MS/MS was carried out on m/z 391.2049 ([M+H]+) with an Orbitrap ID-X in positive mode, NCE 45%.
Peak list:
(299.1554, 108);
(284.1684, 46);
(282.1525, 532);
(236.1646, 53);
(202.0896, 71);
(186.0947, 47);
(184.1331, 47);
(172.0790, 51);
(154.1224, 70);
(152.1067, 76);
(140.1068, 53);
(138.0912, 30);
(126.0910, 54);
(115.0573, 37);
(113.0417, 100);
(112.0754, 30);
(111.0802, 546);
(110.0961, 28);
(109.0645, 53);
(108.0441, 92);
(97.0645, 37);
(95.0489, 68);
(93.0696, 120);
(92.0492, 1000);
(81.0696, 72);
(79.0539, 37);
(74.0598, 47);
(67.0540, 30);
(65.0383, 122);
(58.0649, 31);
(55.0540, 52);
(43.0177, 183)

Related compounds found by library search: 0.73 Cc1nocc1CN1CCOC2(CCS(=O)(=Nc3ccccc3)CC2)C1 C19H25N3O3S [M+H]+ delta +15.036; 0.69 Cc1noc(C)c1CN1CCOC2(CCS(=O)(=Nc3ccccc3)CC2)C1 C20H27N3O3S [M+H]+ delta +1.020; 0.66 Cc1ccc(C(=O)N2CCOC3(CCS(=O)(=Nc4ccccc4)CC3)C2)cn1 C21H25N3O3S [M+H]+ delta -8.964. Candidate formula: C21H30N2O3S. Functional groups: tertiary amine, benzene ring, morpholine. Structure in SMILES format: O1CC2(CN3CCOC4(CCS(=O)(=Nc5ccccc5)CC4)C3)CC1(C)C2.
